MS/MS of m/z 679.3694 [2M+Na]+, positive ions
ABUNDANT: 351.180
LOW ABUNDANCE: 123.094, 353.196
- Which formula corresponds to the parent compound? C18H24N4O2
- Which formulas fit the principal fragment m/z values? 351.180 C18H24N4NaO2+
- SMILES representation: CC(C)n1cc(C2OCCC2C(=O)N(C)Cc2ccccn2)cn1
- Instrument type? Bruker timsTOF Pro 2
- Energy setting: 40 eV
- Collision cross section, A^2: 254.5
